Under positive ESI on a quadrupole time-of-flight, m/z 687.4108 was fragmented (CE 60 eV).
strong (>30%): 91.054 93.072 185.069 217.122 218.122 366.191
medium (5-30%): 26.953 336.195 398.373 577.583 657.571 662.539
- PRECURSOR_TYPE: [2M+H]+
- Molecule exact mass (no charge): 343.2008
- Precursor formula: C36H51N10O4+
- What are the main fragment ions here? 93.072 C7H9+; 91.054 C7H7+
- Determine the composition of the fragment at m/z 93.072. C7H9+
- Marker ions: 91.054 = benzyl/tropylium
- Assigned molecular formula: C18H25N5O2
- What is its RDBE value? 9
- Present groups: methoxy; aniline nitrogen; benzene ring
- Enter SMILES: COc1ccccc1Cn1nnnc1N1CCOCC(C2CCC2)C1
